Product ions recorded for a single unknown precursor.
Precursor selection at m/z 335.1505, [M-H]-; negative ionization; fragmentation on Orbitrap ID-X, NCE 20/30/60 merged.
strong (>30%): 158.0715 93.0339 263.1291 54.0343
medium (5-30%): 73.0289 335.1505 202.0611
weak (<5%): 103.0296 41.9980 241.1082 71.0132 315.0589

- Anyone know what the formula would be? C19H20N4O2
- Inferred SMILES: CC(Oc1ccccc1)C(=O)NCc1cc(-c2ccncc2)nn1C
